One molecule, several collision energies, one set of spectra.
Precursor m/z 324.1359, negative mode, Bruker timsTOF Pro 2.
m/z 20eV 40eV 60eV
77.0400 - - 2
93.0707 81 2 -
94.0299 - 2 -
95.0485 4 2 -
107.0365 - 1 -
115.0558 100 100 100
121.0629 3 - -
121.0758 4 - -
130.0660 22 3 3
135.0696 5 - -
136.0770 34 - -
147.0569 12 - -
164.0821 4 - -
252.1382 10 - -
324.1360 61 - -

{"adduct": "[M-H]-", "fragments": "252.1382 C17H18NO-; 147.0569 C8H7N2O-; 136.0770 C8H10NO-; 130.0660 C9H8N-; 115.0558 C9H7-; 93.0707 C7H9-", "formula": "C18H19N3O3", "smiles": "C#CCCC1(CCC(=O)NC2CC(C(=O)O)c3ccccc32)N=N1", "name": "rac-(1R,3S)-3-{3-[3-(but-3-yn-1-yl)-3H-diazirin-3-yl]propanamido}-2,3-dihydro-1H-indene-1-carboxylic acid"}
